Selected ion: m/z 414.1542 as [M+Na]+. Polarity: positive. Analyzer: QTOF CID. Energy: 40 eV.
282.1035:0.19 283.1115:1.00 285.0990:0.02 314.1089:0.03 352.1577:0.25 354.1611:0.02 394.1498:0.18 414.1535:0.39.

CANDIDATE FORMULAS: C19H23F2N5S (+1.9 ppm), C12H28Cl2FN7O2 (-4.0 ppm), C16H30ClN5S2 (+4.8 ppm); 98 CHNOPSFCl formulas within 10 ppm
FORMULA: C19H23F2N5S
PRECURSOR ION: C19H23F2N5NaS+
FRAGMENTS: 394.1498 C19H22FN5NaS+; 283.1115 C14H18N3NaS+; 282.1035 C14H17N3NaS+
GROUPS: thioether; benzene ring; imidazole
SMILES: CCn1c(SCc2nccn2C(F)F)nnc1-c1ccc(C(C)(C)C)cc1
